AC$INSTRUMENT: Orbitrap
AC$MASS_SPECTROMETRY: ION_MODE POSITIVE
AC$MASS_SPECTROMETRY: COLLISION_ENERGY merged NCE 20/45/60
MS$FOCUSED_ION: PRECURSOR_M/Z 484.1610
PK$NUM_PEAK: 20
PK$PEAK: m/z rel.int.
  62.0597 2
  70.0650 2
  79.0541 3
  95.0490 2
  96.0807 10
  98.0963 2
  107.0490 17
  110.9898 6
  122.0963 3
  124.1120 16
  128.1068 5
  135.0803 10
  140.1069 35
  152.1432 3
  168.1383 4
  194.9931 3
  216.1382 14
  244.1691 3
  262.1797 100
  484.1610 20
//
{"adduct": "[M]+", "formula": "C26H30NO4S2+", "class": "Organoheterocyclic compounds > Quinuclidines", "smiles": "O=C(OC1C[N+]2(CCCOc3ccccc3)CCC1CC2)C(O)(c1cccs1)c1cccs1", "name": "Aclidinium"}
